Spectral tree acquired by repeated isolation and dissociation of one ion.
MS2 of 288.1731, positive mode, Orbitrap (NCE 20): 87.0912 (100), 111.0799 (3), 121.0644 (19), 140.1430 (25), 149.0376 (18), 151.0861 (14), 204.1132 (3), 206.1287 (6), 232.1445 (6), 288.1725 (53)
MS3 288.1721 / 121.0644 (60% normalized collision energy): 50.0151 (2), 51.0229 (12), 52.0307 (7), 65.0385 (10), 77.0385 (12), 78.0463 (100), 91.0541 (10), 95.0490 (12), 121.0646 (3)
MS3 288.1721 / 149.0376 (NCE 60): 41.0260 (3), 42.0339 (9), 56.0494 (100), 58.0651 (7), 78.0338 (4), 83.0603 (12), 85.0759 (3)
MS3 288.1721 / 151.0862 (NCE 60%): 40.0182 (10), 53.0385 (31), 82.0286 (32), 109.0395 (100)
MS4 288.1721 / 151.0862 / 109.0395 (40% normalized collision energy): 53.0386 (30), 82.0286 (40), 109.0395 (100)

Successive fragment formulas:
C13H26N3O2S+, minus C9H17N gives C4H9N2O2S+
Question: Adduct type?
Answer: [M+H]+
Question: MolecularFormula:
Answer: C13H25N3O2S
Question: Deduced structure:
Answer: O=S(=O)(N1CCNCC1)N1CCCCC1C1CCC1
